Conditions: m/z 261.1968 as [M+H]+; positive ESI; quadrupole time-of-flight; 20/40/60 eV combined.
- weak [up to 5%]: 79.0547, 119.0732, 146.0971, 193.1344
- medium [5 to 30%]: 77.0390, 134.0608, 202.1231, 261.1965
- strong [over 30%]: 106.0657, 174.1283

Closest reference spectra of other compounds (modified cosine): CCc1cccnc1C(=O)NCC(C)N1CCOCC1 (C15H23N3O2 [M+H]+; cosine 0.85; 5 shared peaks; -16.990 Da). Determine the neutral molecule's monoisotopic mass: 260.1889. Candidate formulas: C13H25FN2O2 (-1.9 ppm), C16H24N2O (+2.5 ppm), C14H29O2P (-3.8 ppm), C15H29ClO (-4.5 ppm), C9H21FN8 (+8.5 ppm). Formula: C16H24N2O. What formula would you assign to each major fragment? 202.1231 C13H16NO+, 174.1283 C12H16N+, 134.0608 C8H8NO+, 106.0657 C7H8N+, 77.0390 C6H5+. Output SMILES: CC(C)NC(=O)Cc1ccc(NCC2CCC2)cc1. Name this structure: 2-{4-[(cyclobutylmethyl)amino]phenyl}-N-(propan-2-yl)acetamide.
